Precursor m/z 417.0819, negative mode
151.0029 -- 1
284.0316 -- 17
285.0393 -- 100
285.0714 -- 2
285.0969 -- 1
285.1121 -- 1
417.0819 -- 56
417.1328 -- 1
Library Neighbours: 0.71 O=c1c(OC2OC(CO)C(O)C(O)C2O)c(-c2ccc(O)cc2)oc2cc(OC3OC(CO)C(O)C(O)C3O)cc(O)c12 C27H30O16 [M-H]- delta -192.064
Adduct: [M-H]-
Formula: C20H18O10
Rdbe: 12
Class: Phenylpropanoids and polyketides > Flavonoids > Flavonoid glycosides
Np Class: Shikimates and Phenylpropanoids > Flavonoids
Smiles: O=c1c(OC2OC(CO)C(O)C2O)c(-c2ccc(O)cc2)oc2cc(O)cc(O)c12
Name: Juglanin
Instrument: Orbitrap ID-X
Collision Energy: NCE 20
